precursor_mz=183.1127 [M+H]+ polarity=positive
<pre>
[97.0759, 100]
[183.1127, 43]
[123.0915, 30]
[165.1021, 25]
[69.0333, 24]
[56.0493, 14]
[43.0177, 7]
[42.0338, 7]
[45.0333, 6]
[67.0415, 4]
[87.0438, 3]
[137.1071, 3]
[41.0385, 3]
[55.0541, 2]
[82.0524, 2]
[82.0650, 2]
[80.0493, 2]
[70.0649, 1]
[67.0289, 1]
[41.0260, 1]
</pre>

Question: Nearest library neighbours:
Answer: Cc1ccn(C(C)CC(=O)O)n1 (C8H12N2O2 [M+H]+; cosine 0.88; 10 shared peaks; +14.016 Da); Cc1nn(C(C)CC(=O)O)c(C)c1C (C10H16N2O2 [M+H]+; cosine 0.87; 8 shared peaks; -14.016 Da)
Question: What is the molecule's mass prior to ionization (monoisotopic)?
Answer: 182.1055
Question: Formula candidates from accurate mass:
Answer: C9H14N2O2 (-0.6 ppm), C4H15ClN6 (+4.1 ppm)
Question: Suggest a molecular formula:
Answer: C9H14N2O2
Question: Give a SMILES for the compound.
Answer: Cc1cc(C)n(C(C)CC(=O)O)n1
Question: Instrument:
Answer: Orbitrap ID-X, MSn scans merged into one pseudo-MS2
Question: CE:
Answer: stepped or merged NCE 20/30/40/60
